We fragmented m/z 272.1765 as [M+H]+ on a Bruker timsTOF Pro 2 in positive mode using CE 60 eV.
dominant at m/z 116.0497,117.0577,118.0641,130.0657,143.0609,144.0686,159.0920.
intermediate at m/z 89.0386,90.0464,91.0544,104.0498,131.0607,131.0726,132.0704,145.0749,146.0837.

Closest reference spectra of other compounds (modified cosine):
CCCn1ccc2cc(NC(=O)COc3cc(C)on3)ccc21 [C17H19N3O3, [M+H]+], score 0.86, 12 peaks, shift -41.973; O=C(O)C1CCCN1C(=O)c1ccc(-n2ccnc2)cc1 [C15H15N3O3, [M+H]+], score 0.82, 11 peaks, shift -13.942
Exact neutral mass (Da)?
271.1685
Which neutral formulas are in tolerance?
C13H22FN3O2 (-1.4 ppm), C16H21N3O (+2.8 ppm), C14H26NO2P (-3.3 ppm), C10H23F2N3O3 (-5.6 ppm); 9 CHNOPSFCl formulas within 10 ppm
Which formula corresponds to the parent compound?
C16H21N3O
2D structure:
c1c[nH]c2c(N(C)CC(=O)N3CCCCC3)cccc12
